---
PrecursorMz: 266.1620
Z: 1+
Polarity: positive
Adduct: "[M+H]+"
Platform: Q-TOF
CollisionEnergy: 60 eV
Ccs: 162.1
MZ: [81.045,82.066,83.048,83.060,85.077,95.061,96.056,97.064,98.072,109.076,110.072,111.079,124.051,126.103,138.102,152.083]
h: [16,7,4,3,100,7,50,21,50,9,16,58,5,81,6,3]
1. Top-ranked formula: C12H19N5O2
2. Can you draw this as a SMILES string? C1(=O)CNCCN1CC(=O)Nc1cc(CC)nn1C
